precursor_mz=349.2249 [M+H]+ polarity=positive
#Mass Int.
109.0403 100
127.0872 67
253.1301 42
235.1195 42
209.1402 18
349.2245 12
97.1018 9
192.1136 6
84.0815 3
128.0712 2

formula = C18H28N4O3
fragments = 253.1301 C11H17N4O3+; 235.1195 C11H15N4O2+; 209.1402 C10H17N4O+; 127.0872 C6H11N2O+; 109.0403 C5H5N2O+
groups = amide, carbamate, piperidine, pyrazole
smiles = Cn1cc(C(=O)NC2CCN(C(=O)OCC3CCCCC3)CC2)cn1
instrument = Bruker timsTOF Pro 2
collision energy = 20 eV
ccs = 188.2
